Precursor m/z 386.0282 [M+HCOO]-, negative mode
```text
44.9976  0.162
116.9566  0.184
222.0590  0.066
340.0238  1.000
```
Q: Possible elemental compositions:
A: C10H8ClF4N5O2 (-0.8 ppm), C9H16F4NO2PS2 (+1.1 ppm), C12H8FN3O8 (+1.3 ppm), C16H11N3O2S2 (+2.1 ppm), C15H16ClNO2S2 (-3.2 ppm); 57 CHNOPSFCl formulas within 5 ppm
Q: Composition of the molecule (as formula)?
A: C15H16ClNO2S2
Q: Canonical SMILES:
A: O=C(NCC1(c2ccsc2)CCOCC1)c1ccc(Cl)s1
Q: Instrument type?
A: Orbitrap ID-X
Q: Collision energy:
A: 20% (normalized)
